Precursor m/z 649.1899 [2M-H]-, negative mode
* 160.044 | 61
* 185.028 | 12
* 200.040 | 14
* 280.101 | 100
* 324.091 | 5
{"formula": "C15H19NO5S", "precursor_ion": "C30H37N2O10S2-", "fragments": "280.101 C14H18NO3S-, 185.028 C8H9O3S-, 160.044 C6H10NO2S-", "rdbe": "7", "smiles": "COCc1cc(C(=O)O)cc(S(=O)(=O)N2CC=C(C)CC2)c1", "instrument": "Bruker timsTOF Pro 2", "collision_energy": "60 eV", "ccs": "242.1"}
